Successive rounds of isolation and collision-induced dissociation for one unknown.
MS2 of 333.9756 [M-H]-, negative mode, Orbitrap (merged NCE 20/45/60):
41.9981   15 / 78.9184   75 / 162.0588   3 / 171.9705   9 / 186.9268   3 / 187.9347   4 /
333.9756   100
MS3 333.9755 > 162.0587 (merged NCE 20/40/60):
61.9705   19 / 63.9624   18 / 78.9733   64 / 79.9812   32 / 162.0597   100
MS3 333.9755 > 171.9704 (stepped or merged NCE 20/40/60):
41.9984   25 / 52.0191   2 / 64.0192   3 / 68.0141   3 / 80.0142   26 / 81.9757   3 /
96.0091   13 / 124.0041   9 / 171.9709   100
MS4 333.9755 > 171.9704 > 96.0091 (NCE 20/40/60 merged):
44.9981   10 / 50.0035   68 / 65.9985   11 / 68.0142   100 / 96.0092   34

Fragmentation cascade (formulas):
C11H13BrNO4S- -(C5HBrO2)-> C6H12NO2S-
C11H13BrNO4S- -(C6H11Br)-> C5H2NO4S-
1. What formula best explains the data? C11H14BrNO4S
2. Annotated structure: O=S(=O)(NC(=O)c1coc(Br)c1)C1CCCCC1
